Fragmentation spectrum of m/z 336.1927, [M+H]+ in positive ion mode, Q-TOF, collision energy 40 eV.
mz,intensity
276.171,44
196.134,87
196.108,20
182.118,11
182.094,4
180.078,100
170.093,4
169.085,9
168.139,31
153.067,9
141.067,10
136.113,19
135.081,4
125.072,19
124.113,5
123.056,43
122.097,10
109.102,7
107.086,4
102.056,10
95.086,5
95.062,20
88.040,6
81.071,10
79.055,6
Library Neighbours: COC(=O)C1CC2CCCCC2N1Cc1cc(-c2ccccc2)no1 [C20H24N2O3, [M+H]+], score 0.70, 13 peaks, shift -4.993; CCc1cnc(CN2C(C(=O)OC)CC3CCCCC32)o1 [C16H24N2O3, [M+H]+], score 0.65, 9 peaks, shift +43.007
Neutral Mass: 335.1845
Formula: C17H25N3O4
Smiles: N1(Cc2cc(=O)n(C)c(=O)n2C)C(C(=O)OC)CC2CCCCC21
